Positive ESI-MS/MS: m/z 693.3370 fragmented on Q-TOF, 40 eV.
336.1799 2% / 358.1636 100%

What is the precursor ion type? [2M+Na]+. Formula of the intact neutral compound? C18H25NO5.
